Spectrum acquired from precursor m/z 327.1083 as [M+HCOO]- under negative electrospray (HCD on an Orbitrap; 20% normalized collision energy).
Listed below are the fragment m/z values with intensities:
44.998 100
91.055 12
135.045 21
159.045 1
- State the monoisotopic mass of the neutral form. 282.1103
- Precursor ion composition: C15H19O8-
- Dominant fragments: 135.045 C8H7O2-; 91.055 C7H7-; 44.998 CHO2-
- What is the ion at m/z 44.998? CHO2-
- Going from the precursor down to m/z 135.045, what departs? C7H12O6
- Determine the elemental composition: C14H18O6
- Total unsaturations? 6
- What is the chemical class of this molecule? Organic oxygen compounds > Organooxygen compounds > Carbohydrates and carbohydrate conjugates
- Groups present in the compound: ester; alcohol; glycoside; benzene ring
- What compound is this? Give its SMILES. CC1OC(OC(=O)Cc2ccccc2)C(O)C(O)C1O
- Putative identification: Phenylacetyl 6-deoxy-alpha-L-talopyranoside
- Which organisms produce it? Streptomyces griseoviridis
